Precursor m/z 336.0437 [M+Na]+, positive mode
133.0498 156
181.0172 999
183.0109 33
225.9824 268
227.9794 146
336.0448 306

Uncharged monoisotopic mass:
313.0539
So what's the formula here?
C14H16ClNO3S
Total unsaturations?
7
Which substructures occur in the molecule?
methoxy; benzene ring; aryl chloride
What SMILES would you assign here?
COc1ccc(CS(=O)Cc2nc(C)c(C)o2)c(Cl)c1
Instrument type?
Bruker timsTOF Pro 2
Which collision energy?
20/40/60 eV combined
CCS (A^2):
174.2
